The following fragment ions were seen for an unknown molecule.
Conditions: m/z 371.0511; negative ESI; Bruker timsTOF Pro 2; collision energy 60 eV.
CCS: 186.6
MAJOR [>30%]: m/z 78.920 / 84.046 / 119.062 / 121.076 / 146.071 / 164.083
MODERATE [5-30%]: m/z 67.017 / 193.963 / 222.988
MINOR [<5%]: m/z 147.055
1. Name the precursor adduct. [M-H]-
2. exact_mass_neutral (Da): 372.0586
3. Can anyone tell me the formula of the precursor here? C17H16BrN4O-
4. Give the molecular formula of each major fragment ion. 222.988 C9H8BrN2-, 164.083 C8H10N3O-, 147.055 C8H7N2O-, 146.071 C8H8N3-, 121.076 C7H9N2-, 119.062 C7H7N2-, 84.046 C4H6NO-, 78.920 Br-
5. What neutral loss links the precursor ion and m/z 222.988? C8H8N2O
6. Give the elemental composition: C17H17BrN4O
7. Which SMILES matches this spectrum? c1(CNC(=O)C2CCn3cncc3C2)cc2cc(Br)ccc2[nH]1
